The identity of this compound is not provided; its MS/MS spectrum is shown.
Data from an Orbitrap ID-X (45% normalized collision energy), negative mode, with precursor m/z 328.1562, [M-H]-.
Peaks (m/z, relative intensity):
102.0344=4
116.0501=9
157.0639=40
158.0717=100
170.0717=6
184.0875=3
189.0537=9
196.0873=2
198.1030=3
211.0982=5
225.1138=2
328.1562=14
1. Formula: C20H19N5
2. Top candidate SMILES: N#Cc1ccc(CN2CCCC2c2nc(-c3ccccc3)n[nH]2)cc1
